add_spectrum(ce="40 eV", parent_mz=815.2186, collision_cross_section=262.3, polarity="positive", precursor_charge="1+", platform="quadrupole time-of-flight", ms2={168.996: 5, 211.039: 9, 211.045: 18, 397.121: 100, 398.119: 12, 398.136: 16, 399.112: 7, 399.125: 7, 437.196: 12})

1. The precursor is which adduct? [2M+Na]+
2. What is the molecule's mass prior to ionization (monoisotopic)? 396.1144
3. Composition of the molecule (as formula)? C21H20N2O4S
4. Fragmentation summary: 168.996 C7H5O3S+
5. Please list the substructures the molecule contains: amide, sulfone, benzene ring, pyridine
6. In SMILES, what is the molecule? CC(C)S(=O)(=O)c1ccccc1C(=O)Nc1ccc(Oc2ccccc2)cn1
